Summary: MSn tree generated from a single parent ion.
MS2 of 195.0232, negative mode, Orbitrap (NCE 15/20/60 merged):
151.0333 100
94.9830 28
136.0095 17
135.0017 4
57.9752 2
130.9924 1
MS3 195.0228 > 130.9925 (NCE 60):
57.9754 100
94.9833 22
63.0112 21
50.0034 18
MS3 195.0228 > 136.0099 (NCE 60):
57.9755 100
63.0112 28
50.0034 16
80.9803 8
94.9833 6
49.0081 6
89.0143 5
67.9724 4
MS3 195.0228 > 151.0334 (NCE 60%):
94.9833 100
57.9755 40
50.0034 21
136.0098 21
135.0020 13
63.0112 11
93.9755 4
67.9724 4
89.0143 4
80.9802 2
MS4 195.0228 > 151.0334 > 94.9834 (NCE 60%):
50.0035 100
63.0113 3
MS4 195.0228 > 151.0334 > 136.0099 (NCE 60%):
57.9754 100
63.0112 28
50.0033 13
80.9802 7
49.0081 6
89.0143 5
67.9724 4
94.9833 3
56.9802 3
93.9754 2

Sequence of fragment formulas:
C8H7N2O2S- -(C2H3O2)-> C6H4N2S-
C8H7N2O2S- -(CO2)-> C7H7N2S- -(CH3)-> C6H4N2S-
adduct: [M-H]-
formula: C8H8N2O2S
smiles: Cc1nn(C)c2sc(C(=O)O)cc12
name: 1,3-dimethyl-1H-thieno[2,3-c]pyrazole-5-carboxylic acid
